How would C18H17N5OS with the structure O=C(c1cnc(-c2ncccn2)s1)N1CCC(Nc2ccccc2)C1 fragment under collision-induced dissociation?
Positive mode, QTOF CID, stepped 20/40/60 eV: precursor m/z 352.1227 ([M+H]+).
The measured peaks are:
 Product m/z        int %          Ion
      91.056            3        C7H7+
     106.041            3
     118.066            6       C8H8N+
     161.072            2     C9H9N2O+
     162.013           33     C7H4N3S+
     164.029           11     C7H6N3S+
     190.008           53    C8H4N3OS+
     191.016            5    C8H5N3OS+
     219.034           12    C9H7N4OS+
     259.066            5  C12H11N4OS+
     352.125          100  C18H18N5OS+
